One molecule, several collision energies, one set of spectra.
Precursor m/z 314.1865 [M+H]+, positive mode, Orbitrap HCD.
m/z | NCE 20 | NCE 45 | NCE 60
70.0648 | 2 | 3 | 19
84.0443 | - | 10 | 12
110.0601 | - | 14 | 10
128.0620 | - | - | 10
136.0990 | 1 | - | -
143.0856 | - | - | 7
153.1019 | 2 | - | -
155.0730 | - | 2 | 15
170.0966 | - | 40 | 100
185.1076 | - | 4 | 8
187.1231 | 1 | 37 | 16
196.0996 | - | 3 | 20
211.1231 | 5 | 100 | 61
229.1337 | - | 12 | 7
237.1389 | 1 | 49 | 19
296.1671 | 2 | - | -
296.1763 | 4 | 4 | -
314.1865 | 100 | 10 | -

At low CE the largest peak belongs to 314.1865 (C18H24N3O2+); by high CE, 170.0966 (C12H12N+) is largest.
Q: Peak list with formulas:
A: 237.1389 C16H17N2+; 229.1337 C14H17N2O+; 211.1231 C14H15N2+; 196.0996 C13H12N2+; 187.1231 C12H15N2+; 170.0966 C12H12N+; 155.0730 C11H9N+; 110.0601 C6H8NO+
Q: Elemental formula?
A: C18H23N3O2
Q: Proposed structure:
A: c1c(C)c(C)c2c(N3CC(O)C(CC(N)=O)C3)nccc2c1C
